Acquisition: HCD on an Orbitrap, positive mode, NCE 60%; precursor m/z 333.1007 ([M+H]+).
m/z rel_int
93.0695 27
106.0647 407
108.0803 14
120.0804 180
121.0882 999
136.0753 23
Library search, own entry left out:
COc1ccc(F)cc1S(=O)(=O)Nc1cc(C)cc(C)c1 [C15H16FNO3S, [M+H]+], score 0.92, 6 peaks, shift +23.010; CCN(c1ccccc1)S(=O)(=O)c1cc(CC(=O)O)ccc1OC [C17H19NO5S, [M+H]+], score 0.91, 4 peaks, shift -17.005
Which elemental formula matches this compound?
C15H16N4O3S
Identify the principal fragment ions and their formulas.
121.0882 C8H11N+, 120.0804 C8H10N+, 106.0647 C7H8N+
Notes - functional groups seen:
aniline nitrogen; sulfonamide; benzene ring
Write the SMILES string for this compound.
Cc1ccc(NS(=O)(=O)c2cc3c(=O)n(C)ncn3c2)cc1C
Can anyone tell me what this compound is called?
N-(3,4-DIMETHYLPHENYL)-2-METHYL-1-OXO-1H,2H-PYRROLO[1,2-D][1,2,4]TRIAZINE-7-SULFONAMIDE
